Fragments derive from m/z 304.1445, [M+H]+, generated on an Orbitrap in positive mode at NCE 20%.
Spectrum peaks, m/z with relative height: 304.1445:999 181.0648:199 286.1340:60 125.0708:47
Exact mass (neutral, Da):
303.1372
Which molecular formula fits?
C19H17N3O
Name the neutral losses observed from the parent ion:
H2O (water) to 286.1340
What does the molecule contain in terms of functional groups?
amide, benzene ring, pyrimidine
Structural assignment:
Cc1cc(C)nc(NC(=O)c2ccc(-c3ccccc3)cc2)n1
